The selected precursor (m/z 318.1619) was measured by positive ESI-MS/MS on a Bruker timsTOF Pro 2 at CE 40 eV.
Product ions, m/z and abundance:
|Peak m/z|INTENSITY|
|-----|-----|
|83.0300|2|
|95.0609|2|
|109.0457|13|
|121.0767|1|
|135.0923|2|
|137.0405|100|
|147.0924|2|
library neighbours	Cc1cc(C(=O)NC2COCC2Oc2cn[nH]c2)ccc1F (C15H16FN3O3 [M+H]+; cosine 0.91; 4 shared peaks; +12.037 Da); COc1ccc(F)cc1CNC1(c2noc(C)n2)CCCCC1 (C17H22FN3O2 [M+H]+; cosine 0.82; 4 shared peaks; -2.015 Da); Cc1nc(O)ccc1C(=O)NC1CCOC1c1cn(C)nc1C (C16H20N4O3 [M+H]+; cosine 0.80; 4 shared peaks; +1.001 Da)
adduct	[M+H]+
formula	C17H20FN3O2
smiles	Cc1cccc(C(=O)N2CC(CO)C(c3cnn(C)c3)C2)c1F
name	[(3S,4R)-1-(2-fluoro-3-methylbenzoyl)-4-(1-methyl-1H-pyrazol-4-yl)pyrrolidin-3-yl]methanol
